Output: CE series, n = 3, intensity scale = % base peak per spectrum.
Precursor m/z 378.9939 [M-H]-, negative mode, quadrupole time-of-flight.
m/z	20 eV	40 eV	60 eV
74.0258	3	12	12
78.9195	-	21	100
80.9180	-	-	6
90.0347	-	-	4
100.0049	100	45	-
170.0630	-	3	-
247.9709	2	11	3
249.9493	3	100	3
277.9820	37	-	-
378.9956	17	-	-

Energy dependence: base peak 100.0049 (C3H2NO3-) at low CE -> 78.9195 (Br-) at high CE.
{"formula": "C15H13BrN2O5", "smiles": "O=C(O)CNC(=O)c1c[nH]cc1-c1cc(Br)c2c(c1)OCCO2", "name": "2-{[4-(8-bromo-2,3-dihydro-1,4-benzodioxin-6-yl)-1H-pyrrol-3-yl]formamido}acetic acid"}
